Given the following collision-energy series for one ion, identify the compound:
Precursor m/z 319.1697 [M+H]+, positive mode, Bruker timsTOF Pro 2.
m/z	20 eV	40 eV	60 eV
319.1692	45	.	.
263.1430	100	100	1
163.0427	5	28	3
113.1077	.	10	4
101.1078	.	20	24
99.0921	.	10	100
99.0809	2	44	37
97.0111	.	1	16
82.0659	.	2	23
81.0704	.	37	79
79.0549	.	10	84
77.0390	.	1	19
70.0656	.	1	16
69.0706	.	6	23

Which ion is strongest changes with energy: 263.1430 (C11H23N2O3S+) at the low end, 99.0921 (C5H11N2+) at the high end.
formula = C14H26N2O4S
smiles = CCC(=O)N1CCCN(S(=O)(=O)CC2CCOCC2)CC1
name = 1-{4-[(oxan-4-yl)methanesulfonyl]-1,4-diazepan-1-yl}propan-1-one
